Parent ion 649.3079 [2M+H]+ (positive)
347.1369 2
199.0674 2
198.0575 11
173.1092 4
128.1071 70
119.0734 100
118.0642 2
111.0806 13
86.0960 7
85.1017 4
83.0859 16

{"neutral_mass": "324.1508", "formula": "C16H24N2O3S", "fragments": "198.0575 C9H12NO2S+; 128.1071 C7H14NO+; 119.0734 C8H9N+; 111.0806 C7H11O+; 86.0960 C5H12N+; 85.1017 C6H13+; 83.0859 C6H11+", "name": "3-cyclopropyl-N-[1-(2-methanesulfonamidophenyl)ethyl]butanamide", "smiles": "CC(NC(=O)CC(C)C1CC1)c1ccccc1NS(C)(=O)=O", "instrument": "Bruker timsTOF Pro 2", "collision_energy": "60 eV", "ccs": "247.2"}
